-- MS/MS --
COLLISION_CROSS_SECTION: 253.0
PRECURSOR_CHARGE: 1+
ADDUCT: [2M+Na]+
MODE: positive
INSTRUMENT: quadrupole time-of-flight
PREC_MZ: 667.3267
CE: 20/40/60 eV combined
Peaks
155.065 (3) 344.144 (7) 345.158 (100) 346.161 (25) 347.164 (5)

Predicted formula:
C20H22N2O2
Can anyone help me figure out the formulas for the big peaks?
345.158 C20H22N2NaO2+
